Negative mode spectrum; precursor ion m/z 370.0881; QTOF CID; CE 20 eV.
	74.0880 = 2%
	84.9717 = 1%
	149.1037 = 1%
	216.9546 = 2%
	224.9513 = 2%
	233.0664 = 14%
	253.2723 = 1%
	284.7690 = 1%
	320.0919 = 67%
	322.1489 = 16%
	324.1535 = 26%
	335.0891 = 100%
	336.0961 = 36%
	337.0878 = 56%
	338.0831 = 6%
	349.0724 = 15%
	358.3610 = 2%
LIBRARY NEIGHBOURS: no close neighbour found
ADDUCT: [M-H]-
FORMULA: C15H16ClF2N5O2
SMILES: Cc1nnc2n1CC(C(=O)NCc1c(Cl)cccc1OC(F)F)NC2
